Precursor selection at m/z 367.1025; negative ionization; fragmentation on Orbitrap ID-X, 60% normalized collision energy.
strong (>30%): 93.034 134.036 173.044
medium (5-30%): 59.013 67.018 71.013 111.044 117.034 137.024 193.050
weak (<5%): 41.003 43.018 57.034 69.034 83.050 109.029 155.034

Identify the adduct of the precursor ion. [M-H]-. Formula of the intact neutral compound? C17H20O9. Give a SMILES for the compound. COc1cc(C=CC(=O)OC2C(O)CC(O)(C(=O)O)CC2O)ccc1O. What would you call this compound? 4-Feruloylquinic acid.
